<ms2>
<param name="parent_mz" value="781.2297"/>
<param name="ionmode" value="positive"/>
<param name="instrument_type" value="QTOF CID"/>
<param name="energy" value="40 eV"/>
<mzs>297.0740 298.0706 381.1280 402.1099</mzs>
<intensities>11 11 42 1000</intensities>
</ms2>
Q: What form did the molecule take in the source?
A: [2M+Na]+
Q: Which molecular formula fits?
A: C17H21N3O5S
Q: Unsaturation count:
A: 9
